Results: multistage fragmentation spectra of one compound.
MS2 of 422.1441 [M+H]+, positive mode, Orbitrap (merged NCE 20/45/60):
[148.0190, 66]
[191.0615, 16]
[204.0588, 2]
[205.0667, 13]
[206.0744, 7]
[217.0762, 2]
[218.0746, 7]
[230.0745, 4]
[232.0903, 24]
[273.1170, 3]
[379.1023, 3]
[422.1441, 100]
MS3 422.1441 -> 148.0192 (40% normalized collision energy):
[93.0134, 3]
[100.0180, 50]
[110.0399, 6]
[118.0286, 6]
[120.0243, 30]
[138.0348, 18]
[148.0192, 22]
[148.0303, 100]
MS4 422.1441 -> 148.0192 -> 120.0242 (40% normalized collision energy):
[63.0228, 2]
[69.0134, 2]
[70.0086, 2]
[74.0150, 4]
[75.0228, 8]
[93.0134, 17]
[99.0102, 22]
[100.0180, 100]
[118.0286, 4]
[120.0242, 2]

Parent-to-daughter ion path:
C22H21FN5OS+ -(C14H18N4S)-> C8H3FNO+ -(CO)-> C7H3FN+
FORMULA	C22H20FN5OS
SMILES	CCc1csc(-c2ccc(N3CCN(C(=O)c4ccc(C#N)cc4F)CC3)nc2)n1
NAME	4-({4-[5-(4-ETHYL-1,3-THIAZOL-2-YL)-2-PYRIDYL]PIPERAZINO}CARBONYL)-3-FLUOROBENZONITRILE
